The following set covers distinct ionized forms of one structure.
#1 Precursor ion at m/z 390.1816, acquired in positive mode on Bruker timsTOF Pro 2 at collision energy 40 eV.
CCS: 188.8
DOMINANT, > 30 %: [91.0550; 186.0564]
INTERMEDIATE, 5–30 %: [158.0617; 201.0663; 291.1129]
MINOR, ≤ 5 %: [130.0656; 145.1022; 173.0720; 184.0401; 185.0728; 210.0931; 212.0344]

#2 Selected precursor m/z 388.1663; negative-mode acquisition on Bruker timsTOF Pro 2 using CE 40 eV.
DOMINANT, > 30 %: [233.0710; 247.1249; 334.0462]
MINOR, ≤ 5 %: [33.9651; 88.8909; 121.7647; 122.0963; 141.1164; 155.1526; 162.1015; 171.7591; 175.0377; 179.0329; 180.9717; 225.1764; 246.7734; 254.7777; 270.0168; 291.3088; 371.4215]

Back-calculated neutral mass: 389.1743 from 390.1816 as [M+H]+; 389.1736 from 388.1663 as [M-H]-.
Formula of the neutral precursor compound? C23H23N3O3
What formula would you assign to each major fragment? from the [M+H]+ precursor, 291.1129 C18H15N2O2+; 201.0663 C11H9N2O2+; 186.0564 C11H8NO2+; 158.0617 C10H8NO+; 91.0550 C7H7+
Connectivity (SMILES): C=C(C)CNC(=O)C12CCC(=O)N1c1ccccc1C(=O)N2Cc1ccccc1
